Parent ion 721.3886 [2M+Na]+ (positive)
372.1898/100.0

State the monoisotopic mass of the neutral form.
349.2002
Q: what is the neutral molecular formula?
C18H27N3O4
Instrument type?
Bruker timsTOF Pro 2
CE:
20 eV
Collision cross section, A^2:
254.8
